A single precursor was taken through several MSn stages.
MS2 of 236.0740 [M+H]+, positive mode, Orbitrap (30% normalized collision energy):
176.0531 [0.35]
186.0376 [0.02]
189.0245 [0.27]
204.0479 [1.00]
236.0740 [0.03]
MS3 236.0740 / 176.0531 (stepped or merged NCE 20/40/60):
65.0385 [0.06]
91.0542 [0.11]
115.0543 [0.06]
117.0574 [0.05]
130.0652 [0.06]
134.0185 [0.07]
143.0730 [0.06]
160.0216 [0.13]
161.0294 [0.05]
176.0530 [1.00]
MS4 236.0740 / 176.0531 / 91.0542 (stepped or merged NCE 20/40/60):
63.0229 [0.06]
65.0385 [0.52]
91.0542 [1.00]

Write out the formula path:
C12H14NO2S+, minus C2H4O2 gives C10H10NS+
Provide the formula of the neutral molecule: C12H13NO2S
What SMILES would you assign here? COC(=O)c1sccc1-n1c(C)ccc1C
